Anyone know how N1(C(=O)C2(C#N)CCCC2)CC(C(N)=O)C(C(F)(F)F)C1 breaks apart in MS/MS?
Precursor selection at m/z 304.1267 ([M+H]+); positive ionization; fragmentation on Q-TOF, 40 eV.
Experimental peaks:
mz,intensity,formula
65.0389,7,C5H5+
67.0544,100,C5H7+
94.0654,71,C6H8N+
96.0807,3,C6H10N+
137.0213,3,C5H4F3O+
138.0527,10,C5H7F3N+
163.0479,3,C6H6F3N2+
165.0639,12,C6H8F3N2+
166.0478,51,C6H7F3NO+
191.0417,3,
192.0271,14,C7H5F3NO2+
204.0985,3,C10H13F3N+
216.0286,2,C9H5F3NO2+
258.0740,4,C12H11F3NO2+
259.1055,8,C12H14F3N2O+
287.1007,3,C13H14F3N2O2+
